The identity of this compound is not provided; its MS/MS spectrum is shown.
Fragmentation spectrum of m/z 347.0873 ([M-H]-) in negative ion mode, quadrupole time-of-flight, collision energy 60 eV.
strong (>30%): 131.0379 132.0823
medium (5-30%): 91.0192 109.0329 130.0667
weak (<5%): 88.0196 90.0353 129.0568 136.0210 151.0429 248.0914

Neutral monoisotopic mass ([M-H]-): 347.0873 + 1.0073 = 348.0946 Da
With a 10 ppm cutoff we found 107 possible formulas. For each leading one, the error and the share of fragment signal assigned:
C15H11F3N6O -0.2 ppm, 100%
C17H17FN2O3S +0.5 ppm, 100%
C18H10F2N6 +3.1 ppm, 100%
C18H10F2N6 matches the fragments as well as C17H17FN2O3S; still, the formula is C17H17FN2O3S (+0.5 ppm, RDBE 10).
Proposed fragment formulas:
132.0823 C9H10N-, loss of C8H6FNO3S
131.0379 C8H5NO-, loss of C9H11FNO2S
130.0667 C9H8N-, loss of C8H8FNO3S
90.0353 C6H4N-, loss of C11H12FNO3S
88.0196 C6H2N-, loss of C11H14FNO3S
Compound: CC(=O)Nc1cc(S(=O)(=O)Nc2ccc3c(c2)CCC3)ccc1F; Formula: C17H17FN2O3S
